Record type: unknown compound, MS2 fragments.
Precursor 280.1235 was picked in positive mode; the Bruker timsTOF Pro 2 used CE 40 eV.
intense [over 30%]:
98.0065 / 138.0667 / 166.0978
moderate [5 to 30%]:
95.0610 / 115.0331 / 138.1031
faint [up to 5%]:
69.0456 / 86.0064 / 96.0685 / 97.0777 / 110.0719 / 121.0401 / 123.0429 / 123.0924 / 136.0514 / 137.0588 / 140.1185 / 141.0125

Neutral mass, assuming [M+H]+: 280.1235 - 1.0073 = 279.1162 Da.
Accurate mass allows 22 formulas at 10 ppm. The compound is C12H17N5OS (+3.0 ppm, 7 rings plus double bonds).
Which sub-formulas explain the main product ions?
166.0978 C8H12N3O+, loss of C4H6N2S
138.1031 C7H12N3+, loss of C5H6N2OS
138.0667 C6H8N3O+, loss of C6H10N2S
115.0331 C4H7N2S+, loss of C8H11N3O
98.0065 C4H4NS+, loss of C8H14N4O
Candidate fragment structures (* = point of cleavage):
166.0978 *C(=O)Nc1c(C)nn(CC)c1C
138.1031 *Nc1c(C)nn(CC)c1C
138.0667 *C(=O)Nc1c(C)nn(*)c1C
115.0331 *NCc1nccs1
These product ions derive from CCn1nc(C)c(NC(=O)NCc2nccs2)c1C, molecular formula C12H17N5OS.
